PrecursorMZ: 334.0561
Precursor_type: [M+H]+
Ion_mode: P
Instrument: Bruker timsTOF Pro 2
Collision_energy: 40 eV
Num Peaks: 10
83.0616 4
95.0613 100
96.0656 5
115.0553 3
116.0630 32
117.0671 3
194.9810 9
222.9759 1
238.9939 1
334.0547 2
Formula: C15H16BrN3O
Smiles: Cn1nccc1CNC(=O)C1(c2ccc(Br)cc2)CC1
Name: 1-(4-bromophenyl)-N-[(1-methyl-1H-pyrazol-5-yl)methyl]cyclopropane-1-carboxamide
